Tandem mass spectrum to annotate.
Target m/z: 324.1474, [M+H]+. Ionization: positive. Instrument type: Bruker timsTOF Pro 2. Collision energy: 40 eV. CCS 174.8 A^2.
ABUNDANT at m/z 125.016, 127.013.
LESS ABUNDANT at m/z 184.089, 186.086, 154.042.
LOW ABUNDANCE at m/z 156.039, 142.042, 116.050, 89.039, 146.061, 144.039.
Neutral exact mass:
323.1401
Ion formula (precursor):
C16H23ClN3O2+
MS2 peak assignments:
184.089 C10H15ClN+, 154.042 C8H9ClN+, 125.016 C7H6Cl+
Fragment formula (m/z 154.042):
C8H9ClN+
Single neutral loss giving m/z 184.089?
C6H8N2O2
Informative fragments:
125.016 = chlorobenzyl
Best-fit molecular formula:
C16H22ClN3O2
How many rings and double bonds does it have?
7
Contained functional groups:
amide, urea, benzene ring, aryl chloride
SMILES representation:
CC(C)N(Cc1cccc(Cl)c1)C(=O)CNC(=O)NC1CC1
